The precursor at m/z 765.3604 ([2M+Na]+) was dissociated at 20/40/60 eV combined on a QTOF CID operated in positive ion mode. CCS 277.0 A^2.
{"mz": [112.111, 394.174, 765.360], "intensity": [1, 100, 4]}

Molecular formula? C20H25N3O4. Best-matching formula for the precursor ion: C40H50N6NaO8+. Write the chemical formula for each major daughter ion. 394.174 C20H25N3NaO4+. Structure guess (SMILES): C(=O)(c1ncoc1-c1ccc2c(c1)OCCO2)N(C)CC1CCCN1CC.
